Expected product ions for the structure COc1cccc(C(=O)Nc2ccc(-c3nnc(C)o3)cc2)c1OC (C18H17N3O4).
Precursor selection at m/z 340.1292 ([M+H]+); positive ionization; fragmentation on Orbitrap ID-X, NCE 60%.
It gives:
30-100% at m/z 165.055.
5-30% at m/z 122.036,121.028,149.023,150.031,176.082.
0-5% at m/z 168.042,120.044,151.039,95.049,175.074,134.060,79.054.
